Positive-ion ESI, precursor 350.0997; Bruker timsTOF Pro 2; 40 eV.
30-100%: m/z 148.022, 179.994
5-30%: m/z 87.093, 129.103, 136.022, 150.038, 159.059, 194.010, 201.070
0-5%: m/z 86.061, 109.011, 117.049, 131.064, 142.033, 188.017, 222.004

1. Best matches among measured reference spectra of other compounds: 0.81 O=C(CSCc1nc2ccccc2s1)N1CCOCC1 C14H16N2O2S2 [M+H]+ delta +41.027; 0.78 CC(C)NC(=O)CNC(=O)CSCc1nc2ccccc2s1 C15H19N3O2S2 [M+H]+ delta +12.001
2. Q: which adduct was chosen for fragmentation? [M+H]+
3. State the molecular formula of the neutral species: C16H19N3O2S2
4. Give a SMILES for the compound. CC(=O)N1CCN(C(=O)CSCc2nc3ccccc3s2)CC1
